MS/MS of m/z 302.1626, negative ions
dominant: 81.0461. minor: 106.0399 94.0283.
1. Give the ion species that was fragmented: [M-H]-
2. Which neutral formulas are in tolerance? C15H21N5O2 (+1.2 ppm), C15H29NOS2 (+2.7 ppm), C14H26ClN3O2 (-4.9 ppm), C10H21F4N5O (+5.5 ppm), C14H25NO6 (+5.6 ppm); 14 CHNOPSFCl formulas within 10 ppm
3. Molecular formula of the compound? C15H21N5O2
4. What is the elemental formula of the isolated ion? C15H20N5O2-
5. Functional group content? amide; imidazole
6. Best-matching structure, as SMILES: Cc1nc(C(=O)NCC2CCCOC2c2nccn2C)c[nH]1
7. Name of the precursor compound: 2-methyl-N-{[(2R,3S)-2-(1-methyl-1H-imidazol-2-yl)oxan-3-yl]methyl}-1H-imidazole-4-carboxamide
8. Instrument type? Bruker timsTOF Pro 2
9. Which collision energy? 60 eV
10. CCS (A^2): 174.1
